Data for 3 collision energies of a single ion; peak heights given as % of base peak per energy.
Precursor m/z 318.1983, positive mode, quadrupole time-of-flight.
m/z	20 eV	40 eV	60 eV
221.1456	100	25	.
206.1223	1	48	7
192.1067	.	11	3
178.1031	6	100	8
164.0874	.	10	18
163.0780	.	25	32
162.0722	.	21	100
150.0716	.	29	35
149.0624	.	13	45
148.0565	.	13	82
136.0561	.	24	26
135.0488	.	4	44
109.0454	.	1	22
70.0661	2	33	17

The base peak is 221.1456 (C13H18FN2+) when the collision energy is low and 162.0722 (C10H9FN+) when it is high.
Ion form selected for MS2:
[M+H]+
What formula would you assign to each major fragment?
221.1456 C13H18FN2+, 206.1223 C12H15FN2+, 192.1067 C11H13FN2+, 178.1031 C11H13FN+, 164.0874 C10H11FN+, 162.0722 C10H9FN+, 150.0716 C9H9FN+, 149.0624 C9H8FN+
Molecular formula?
C18H24FN3O
Annotated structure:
CC(NCc1ccco1)c1cc(F)ccc1N1CCN(C)CC1
So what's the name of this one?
{1-[5-fluoro-2-(4-methylpiperazin-1-yl)phenyl]ethyl}[(furan-2-yl)methyl]amine
